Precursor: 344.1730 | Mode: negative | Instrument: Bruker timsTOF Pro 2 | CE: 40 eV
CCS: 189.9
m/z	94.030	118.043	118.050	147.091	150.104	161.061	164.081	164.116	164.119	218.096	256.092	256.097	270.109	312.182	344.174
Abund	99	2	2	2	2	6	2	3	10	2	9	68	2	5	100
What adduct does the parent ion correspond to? [M-H]-
What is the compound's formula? C17H23N5O3
Compound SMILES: CCN1CCOC(CNC(=O)c2cc[nH]c(=O)c2)C1c1ccnn1C
